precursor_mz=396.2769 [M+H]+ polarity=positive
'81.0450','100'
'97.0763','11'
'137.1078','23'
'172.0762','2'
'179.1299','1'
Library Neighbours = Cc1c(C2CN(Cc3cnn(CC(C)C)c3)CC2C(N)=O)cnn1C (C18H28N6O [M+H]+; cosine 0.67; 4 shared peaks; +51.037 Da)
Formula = C23H33N5O
Rdbe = 10
Groups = amide, tertiary amine, benzene ring, piperazine, pyrazole
Smiles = CC(C)(C)n1cc(CN2CCN(CC(=O)N3CCCc4ccccc43)CC2)cn1
Instrument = Bruker timsTOF Pro 2
Collision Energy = 40 eV
Ccs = 204.7
